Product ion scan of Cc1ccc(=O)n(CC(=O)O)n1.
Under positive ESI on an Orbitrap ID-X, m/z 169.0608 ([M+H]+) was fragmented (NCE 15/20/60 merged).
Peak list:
(41.0387, 6)|(42.0340, 6)|(54.0340, 2)|(55.0292, 3)|(65.0387, 4)|(66.0339, 10)|(67.0418, 2)|(68.0496, 8)|(80.0496, 3)|(93.0450, 2)|(95.0606, 14)|(96.0447, 2)|(105.0450, 5)|(109.0150, 3)|(111.0552, 19)|(123.0552, 100)|(141.0658, 26)|(151.0500, 41)|(169.0607, 17)
